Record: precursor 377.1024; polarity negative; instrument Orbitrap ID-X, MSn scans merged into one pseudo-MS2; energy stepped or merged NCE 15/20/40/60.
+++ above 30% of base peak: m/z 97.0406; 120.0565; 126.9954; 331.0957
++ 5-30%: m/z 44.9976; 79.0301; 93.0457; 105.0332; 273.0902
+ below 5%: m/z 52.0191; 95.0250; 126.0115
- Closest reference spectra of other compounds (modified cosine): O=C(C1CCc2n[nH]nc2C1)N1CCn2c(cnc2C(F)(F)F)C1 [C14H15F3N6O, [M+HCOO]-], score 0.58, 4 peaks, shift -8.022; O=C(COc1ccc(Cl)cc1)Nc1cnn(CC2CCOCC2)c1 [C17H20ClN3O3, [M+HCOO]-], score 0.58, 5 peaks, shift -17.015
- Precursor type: [M+HCOO]-
- Provide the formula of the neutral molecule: C16H17ClN4O2
- From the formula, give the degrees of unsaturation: 10
- Molecular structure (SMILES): C(Cn1ccn2nc(C)cc12)NC(=O)COc1ccc(Cl)cc1
